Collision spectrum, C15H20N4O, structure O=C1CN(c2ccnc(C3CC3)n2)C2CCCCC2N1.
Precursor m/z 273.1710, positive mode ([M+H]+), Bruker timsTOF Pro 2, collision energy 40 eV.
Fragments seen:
large [over 30%]:
148.0873, 273.1714
medium [5 to 30%]:
98.0967, 119.0608, 216.1501
small [up to 5%]:
81.0451, 81.0705, 110.0967, 136.0874, 176.0823
Collision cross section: 166.8
